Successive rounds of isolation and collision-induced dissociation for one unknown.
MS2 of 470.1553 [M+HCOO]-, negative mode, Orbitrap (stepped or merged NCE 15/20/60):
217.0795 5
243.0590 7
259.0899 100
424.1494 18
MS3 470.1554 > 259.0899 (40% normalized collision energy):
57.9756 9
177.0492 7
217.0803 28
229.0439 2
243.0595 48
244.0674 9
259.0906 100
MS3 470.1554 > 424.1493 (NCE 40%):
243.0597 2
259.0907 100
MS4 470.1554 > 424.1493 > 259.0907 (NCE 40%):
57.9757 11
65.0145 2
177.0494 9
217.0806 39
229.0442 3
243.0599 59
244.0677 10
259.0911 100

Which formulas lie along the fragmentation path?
C24H25FN3O4S- -(CH2O2)-> C23H23FN3O2S- -(C9H8FNO)-> C14H15N2OS-
- From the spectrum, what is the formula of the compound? C23H24FN3O2S
- Propose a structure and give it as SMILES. N#Cc1c(SCCC(=O)Nc2ccc(F)cc2)nc2c(c1CC)C(=O)CC(C)(C)C2
